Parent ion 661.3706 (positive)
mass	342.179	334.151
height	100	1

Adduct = [2M+Na]+
Neutral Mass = 319.1896
Formula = C17H25N3O3
Rdbe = 7
Instrument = Bruker timsTOF Pro 2
Collision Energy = 40 eV
Ccs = 259.8
